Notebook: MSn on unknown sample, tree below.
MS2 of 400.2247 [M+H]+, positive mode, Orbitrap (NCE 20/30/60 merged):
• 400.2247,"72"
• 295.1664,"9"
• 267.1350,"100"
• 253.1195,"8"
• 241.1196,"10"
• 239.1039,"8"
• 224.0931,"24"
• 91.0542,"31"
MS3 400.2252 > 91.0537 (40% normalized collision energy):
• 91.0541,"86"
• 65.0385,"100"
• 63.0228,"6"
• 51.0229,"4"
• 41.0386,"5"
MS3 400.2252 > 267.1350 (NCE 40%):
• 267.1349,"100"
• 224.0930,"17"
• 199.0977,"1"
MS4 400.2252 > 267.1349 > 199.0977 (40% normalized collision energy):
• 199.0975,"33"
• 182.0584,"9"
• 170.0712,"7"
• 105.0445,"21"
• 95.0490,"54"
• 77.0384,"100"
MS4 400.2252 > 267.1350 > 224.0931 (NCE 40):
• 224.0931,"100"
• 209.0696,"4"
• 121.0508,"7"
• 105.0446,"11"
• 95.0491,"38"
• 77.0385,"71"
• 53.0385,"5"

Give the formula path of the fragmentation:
C23H26N7+ -(C16H19N7)-> C7H7+
C23H26N7+ -(C9H11N)-> C14H15N6+ -(C2H5N)-> C12H10N5+
State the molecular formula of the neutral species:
C23H25N7
Q: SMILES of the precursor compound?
Cn1ncc2c(Nc3ccccc3)nc(N3CCN(Cc4ccccc4)CC3)nc21
